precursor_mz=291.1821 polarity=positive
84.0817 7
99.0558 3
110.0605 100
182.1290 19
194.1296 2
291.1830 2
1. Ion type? [M+H]+
2. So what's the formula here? C15H22N4O2
3. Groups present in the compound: secondary amine, pyrazole
4. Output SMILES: Cc1nc(C)c(CNC2CCCC2Oc2cnn(C)c2)o1
5. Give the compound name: (1S,2R)-N-[(2,4-dimethyl-1,3-oxazol-5-yl)methyl]-2-[(1-methyl-1H-pyrazol-4-yl)oxy]cyclopentan-1-amine
6. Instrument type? Bruker timsTOF Pro 2
7. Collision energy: 20/40/60 eV combined
8. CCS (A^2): 172.3
